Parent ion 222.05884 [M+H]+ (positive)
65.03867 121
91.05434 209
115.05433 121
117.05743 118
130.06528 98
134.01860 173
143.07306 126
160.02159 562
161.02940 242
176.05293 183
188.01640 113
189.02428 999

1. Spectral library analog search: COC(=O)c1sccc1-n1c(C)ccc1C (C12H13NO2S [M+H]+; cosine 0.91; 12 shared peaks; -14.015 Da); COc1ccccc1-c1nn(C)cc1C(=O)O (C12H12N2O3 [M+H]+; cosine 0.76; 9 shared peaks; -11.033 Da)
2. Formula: C11H11NO2S
3. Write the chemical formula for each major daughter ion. 189.02428 C10H7NOS+; 188.01640 C10H6NOS+; 176.05293 C10H10NS+; 161.02940 C9H7NS+; 160.02159 C9H6NS+; 65.03867 C5H5+
4. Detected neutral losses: CH2O2 (formic acid (or H2O + CO)) to 176.05293
5. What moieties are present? carboxylic acid, thiophene
6. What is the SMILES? Cc1ccc(C)n1-c1ccsc1C(=O)O
7. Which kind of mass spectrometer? Orbitrap ID-X
8. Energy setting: 60% (normalized)
